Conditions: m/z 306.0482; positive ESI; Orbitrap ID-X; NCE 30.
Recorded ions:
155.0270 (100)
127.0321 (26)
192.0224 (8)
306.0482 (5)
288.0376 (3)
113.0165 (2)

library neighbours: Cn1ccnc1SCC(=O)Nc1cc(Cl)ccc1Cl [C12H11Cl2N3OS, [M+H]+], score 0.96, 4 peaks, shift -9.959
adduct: [M+H]+
neutral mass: 305.0405
formula: C12H11N5OS2
neutral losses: H2O (water) to 288.0376
smiles: Cn1ccnc1SCC(=O)Nc1cccc2nsnc12
